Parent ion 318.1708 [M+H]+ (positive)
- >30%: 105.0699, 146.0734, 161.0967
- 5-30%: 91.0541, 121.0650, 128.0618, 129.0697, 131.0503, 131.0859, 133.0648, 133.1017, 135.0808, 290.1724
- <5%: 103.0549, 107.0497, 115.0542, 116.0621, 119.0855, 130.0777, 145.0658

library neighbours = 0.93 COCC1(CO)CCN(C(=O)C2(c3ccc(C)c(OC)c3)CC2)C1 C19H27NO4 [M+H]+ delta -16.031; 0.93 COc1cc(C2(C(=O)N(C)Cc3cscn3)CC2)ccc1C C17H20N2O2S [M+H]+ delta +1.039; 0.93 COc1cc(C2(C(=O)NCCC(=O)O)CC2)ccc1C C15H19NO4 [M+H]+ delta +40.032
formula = C18H23NO4
fragments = 161.0967 C11H13O+; 146.0734 C10H10O+; 105.0699 C8H9+
smiles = COc1cc(C2(C(=O)N3CCCC(C(=O)O)C3)CC2)ccc1C
name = 1-[1-(3-methoxy-4-methylphenyl)cyclopropanecarbonyl]piperidine-3-carboxylic acid
instrument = Bruker timsTOF Pro 2
collision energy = 40 eV
ccs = 175.4
